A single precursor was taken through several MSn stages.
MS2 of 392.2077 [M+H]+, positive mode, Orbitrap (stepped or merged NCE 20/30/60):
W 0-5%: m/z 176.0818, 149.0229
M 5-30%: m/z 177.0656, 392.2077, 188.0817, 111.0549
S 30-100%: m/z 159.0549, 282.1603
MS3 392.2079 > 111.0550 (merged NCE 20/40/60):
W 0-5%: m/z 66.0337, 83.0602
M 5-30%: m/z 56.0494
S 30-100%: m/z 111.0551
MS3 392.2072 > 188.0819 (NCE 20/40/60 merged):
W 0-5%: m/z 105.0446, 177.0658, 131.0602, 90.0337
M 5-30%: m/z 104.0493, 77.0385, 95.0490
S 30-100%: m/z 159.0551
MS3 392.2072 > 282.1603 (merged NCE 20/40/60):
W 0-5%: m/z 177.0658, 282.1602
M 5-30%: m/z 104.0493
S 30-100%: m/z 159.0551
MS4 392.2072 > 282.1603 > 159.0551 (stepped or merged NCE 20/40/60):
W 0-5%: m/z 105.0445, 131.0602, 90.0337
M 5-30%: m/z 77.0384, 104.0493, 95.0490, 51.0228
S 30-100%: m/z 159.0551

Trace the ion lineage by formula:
C22H26N5O2+ -(C17H19N3O)-> C5H7N2O+
C22H26N5O2+ -(C12H16N2O)-> C10H10N3O+
C22H26N5O2+ -(C5H6N2O)-> C17H20N3O+ -(C8H13N)-> C9H7N2O+
Elemental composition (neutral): C22H25N5O2. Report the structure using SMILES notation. Cc1cnc(OCC23CCCC2CN(C(=O)c2nn(C)c4ccccc24)C3)nc1. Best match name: 3-(3a-{[(5-methylpyrimidin-2-yl)oxy]methyl}-octahydrocyclopenta[c]pyrrole-2-carbonyl)-1-methyl-1H-indazole.
